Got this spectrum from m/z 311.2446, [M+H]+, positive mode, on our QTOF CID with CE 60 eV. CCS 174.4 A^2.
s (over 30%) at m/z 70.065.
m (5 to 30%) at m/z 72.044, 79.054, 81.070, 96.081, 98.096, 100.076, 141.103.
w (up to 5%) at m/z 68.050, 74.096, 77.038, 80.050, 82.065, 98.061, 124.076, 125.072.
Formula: C16H30N4O2
Name: N,N-diethyl-3-{[(pyrrolidin-2-yl)formamido]methyl}piperidine-1-carboxamide
Smiles: CCN(CC)C(=O)N1CCCC(CNC(=O)C2CCCN2)C1
